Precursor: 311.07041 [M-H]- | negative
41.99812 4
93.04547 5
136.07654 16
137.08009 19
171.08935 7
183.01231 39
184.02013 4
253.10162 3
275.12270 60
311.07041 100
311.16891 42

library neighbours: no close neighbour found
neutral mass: 312.0778
formula: C16H13ClN4O
precursor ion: C16H12ClN4O-
smiles: Cn1cc(C(=O)Nc2ccncc2)c(-c2ccccc2Cl)n1
instrument: Orbitrap ID-X
collision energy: NCE 15/20/60 merged
